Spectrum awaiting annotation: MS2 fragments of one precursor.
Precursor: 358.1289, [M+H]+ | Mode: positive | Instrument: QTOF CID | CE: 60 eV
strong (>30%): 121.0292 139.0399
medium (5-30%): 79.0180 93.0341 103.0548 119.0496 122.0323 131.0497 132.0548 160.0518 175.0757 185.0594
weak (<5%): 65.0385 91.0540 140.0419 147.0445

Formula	C19H19NO6
Groups	carboxylic acid, amide, benzene ring, furan
Smiles	Cc1oc(CNC(=O)C2CC2c2ccc3c(c2)OCCO3)cc1C(=O)O
